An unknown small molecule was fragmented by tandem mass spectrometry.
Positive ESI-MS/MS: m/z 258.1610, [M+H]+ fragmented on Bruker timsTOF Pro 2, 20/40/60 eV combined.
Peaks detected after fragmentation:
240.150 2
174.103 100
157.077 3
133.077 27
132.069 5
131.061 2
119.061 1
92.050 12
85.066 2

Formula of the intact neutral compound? C15H19N3O. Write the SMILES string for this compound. CCCCC(=O)Nc1ccccc1-n1ccc(C)n1. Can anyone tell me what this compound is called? N-[2-(3-methyl-1H-pyrazol-1-yl)phenyl]pentanamide.
